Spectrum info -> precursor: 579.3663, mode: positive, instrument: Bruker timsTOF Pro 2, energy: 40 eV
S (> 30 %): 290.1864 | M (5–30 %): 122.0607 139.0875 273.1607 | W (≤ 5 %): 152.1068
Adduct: [2M+H]+
Neutral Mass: 289.1790
Formula: C16H23N3O2
Smiles: Cc1c[nH]c(=O)c(CNC(=O)C2CC23CCC(N)CC3)c1
